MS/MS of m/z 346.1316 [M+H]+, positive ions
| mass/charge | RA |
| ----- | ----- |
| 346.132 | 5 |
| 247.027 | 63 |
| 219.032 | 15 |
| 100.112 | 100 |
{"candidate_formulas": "C13H25F2NO3S2 (-0.2 ppm), C18H20ClN3O2 (-0.2 ppm), C16H16FN5O3 (+1.8 ppm), C10H18F3N5O5 (-4.9 ppm); 28 CHNOPSFCl formulas within 5 ppm", "formula": "C18H20ClN3O2", "precursor_ion": "C18H21ClN3O2+", "smiles": "O=C(Cn1nc(-c2ccc(Cl)cc2)ccc1=O)N1CCCCCC1", "instrument": "Orbitrap ID-X", "collision_energy": "20% (normalized)"}
